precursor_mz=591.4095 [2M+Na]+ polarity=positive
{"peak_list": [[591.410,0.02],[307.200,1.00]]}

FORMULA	C15H28N2O3
FRAGMENTS	307.200 C15H28N2NaO3+
INSTRUMENT	Bruker timsTOF Pro 2
COLLISION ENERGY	20 eV
CCS	236.7
